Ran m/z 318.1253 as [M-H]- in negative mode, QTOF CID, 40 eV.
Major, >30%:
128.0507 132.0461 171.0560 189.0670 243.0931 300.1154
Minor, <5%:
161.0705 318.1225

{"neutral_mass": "319.1321", "precursor_ion": "C19H16N3O2-", "fragments": "300.1154 C19H14N3O-, 243.0931 C17H11N2-, 189.0670 C10H9N2O2-, 171.0560 C10H7N2O-, 161.0705 C9H9N2O-, 132.0461 C8H6NO-, 128.0507 C9H6N-", "neutral_losses": "H2O (water) to 300.1154", "formula": "C19H17N3O2", "rdbe": "13", "groups": "amide; benzene ring; pyridine", "smiles": "CNC(=O)c1cccc(NC(=O)c2ccc3ncccc3c2)c1C"}
